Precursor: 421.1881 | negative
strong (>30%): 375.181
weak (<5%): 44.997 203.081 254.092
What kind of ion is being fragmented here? [M+HCOO]-
Give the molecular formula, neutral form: C22H24N4O2
Deduce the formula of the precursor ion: C23H25N4O4-
NEUTRAL_LOSSES: CH2O2 (formic acid from the adduct) to 375.181
What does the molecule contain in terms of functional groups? amide, benzene ring, pyrazole
Connectivity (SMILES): n1(Cc2ccccc2)ncc(C(=O)NCC(=O)Nc2c(C)cccc2C)c1C
MS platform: Orbitrap ID-X
CE: NCE 20
